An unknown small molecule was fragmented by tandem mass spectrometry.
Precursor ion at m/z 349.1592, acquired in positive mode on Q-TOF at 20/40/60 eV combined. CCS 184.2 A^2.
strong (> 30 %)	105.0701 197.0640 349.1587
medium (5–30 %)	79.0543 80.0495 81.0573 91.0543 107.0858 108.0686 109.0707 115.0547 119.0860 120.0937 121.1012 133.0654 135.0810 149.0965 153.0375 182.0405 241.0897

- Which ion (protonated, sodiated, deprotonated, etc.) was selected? [M+H]+
- Chemical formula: C18H24N2O3S
- Which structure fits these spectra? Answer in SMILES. CCOc1cc(C)c(C(C)C)cc1S(=O)(=O)Nc1cccc(C)n1
